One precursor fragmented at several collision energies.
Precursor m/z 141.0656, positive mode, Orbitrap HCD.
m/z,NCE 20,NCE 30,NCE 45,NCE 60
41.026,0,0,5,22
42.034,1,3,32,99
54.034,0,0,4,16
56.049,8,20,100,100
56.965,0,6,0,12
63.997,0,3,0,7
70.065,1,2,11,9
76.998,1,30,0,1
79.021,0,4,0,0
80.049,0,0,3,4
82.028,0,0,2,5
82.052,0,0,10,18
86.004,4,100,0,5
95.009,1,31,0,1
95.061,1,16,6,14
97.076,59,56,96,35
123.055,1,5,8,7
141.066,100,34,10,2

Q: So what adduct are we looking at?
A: [M+H]+
Q: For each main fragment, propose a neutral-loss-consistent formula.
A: 97.076 C5H9N2+, 95.061 C5H7N2+, 82.052 C4H6N2+
Q: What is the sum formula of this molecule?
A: C6H8N2O2
Q: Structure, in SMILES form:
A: Cc1n[nH]c(C)c1C(=O)O
